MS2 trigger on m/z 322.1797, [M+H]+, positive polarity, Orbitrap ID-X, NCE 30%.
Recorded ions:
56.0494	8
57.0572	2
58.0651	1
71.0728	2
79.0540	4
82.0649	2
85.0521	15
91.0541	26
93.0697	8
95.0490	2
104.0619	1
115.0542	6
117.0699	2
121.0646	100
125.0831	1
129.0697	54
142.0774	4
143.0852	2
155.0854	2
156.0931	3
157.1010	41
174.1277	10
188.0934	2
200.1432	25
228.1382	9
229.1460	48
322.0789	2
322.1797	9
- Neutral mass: 321.1729
- Give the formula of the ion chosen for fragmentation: C21H24NO2+
- Which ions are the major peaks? 229.1460 C15H19NO+, 157.1010 C12H13+, 129.0697 C10H9+, 121.0646 C8H9O+, 91.0541 C7H7+
- m/z 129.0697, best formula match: C10H9+
- Which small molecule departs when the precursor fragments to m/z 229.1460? C6H5O
- Which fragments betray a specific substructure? 91.0541 = benzyl/tropylium
- Which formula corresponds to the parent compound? C21H23NO2
- double_bond_equivalents: 11
- Functional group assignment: amide, benzene ring
- Resolved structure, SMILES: CC(Oc1ccccc1)C(=O)N1CC2(CC(c3ccccc3)C2)C1
